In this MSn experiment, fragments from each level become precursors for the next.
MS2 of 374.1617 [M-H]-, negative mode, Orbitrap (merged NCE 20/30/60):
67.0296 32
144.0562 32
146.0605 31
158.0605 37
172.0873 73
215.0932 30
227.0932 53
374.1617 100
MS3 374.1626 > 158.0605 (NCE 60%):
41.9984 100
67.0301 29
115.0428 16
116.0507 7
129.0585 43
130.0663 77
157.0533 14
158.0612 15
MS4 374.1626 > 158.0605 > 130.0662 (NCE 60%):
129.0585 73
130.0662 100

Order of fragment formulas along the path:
C21H20N5O2- -(C11H12N4O)-> C10H8NO- -(CO)-> C9H8N-
Q: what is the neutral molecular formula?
C21H21N5O2
What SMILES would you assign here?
O=C(CCC1Cc2ccccc2NC1=O)NCc1ccc(-n2ccnc2)nc1
